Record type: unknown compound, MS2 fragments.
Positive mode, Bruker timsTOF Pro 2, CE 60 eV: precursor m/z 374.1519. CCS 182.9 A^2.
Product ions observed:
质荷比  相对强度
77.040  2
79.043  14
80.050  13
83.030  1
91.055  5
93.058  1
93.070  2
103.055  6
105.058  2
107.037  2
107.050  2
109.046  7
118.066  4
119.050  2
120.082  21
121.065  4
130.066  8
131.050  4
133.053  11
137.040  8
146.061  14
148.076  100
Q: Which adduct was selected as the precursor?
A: [M+H]+
Q: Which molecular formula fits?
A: C19H20FN3O4
Q: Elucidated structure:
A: O=C(NCc1cc(F)cc2c1OCOC2)NC1CCOC1c1ccncc1
